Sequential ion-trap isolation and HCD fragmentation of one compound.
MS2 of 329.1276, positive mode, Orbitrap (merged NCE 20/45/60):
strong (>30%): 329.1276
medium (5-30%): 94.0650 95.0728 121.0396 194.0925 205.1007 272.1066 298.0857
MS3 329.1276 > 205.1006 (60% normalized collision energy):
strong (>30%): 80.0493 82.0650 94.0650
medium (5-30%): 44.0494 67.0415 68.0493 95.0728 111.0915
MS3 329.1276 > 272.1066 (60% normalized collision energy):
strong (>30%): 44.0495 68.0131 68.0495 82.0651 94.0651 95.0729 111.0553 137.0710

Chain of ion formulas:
C13H21N4O4S+ -(C5H4N2O2)-> C8H17N2O2S+
Q: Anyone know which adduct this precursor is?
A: [M+H]+
Q: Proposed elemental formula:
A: C13H20N4O4S
Q: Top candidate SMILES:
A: CCS(=O)(=O)N1CC2CN(c3cc(=O)n(C)c(=O)[nH]3)CC2C1
